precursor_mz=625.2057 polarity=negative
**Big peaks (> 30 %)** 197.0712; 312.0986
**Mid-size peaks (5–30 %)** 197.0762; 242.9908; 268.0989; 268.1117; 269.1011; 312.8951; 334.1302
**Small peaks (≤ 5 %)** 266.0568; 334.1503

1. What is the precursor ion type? [2M-H]-
2. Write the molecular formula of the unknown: C16H15N3O4
3. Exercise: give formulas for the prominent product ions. 312.0986 C16H14N3O4-; 197.0712 C12H9N2O-
4. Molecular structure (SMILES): CC(NC(=O)c1ccc(NC(=O)c2ccccn2)cc1)C(=O)O
5. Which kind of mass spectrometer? Bruker timsTOF Pro 2
6. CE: 40 eV
7. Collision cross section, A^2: 253.5
